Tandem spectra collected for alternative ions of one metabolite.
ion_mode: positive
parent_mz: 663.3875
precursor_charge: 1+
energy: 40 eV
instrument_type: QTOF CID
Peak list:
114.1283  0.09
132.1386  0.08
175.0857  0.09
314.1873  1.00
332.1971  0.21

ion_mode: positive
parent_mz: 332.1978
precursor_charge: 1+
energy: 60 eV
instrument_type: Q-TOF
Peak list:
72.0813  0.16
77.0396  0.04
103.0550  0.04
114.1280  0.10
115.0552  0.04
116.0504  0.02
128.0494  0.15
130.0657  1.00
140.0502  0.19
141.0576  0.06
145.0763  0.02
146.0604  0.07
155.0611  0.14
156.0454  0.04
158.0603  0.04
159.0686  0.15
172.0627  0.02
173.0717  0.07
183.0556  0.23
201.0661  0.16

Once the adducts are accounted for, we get 331.1901 from 663.3875 as [2M+H]+; 331.1905 from 332.1978 as [M+H]+.
Question: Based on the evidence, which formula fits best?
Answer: C18H25N3O3
Question: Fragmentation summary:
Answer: from the [2M+H]+ precursor, 332.1971 C18H26N3O3+, 314.1873 C18H24N3O2+, 175.0857 C10H11N2O+, 132.1386 C7H18NO+, 114.1283 C7H16N+
Question: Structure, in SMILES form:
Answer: CC(C)(O)CN(C(=O)NCc1cc(=O)[nH]c2ccccc12)C(C)C
Question: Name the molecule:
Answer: 3-(2-hydroxy-2-methylpropyl)-1-[(2-oxo-1,2-dihydroquinolin-4-yl)methyl]-3-(propan-2-yl)urea
